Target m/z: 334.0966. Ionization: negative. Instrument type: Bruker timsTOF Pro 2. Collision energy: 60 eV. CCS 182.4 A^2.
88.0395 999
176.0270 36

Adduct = [M-H]-
Neutral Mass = 335.1037
Formula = C16H18ClN3O3
Precursor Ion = C16H17ClN3O3-
Groups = carboxylic acid, amide, benzene ring, pyrazole, aryl chloride
Smiles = Cc1nn(-c2ccc(Cl)cc2)c(C)c1CC(=O)NC(C)C(=O)O
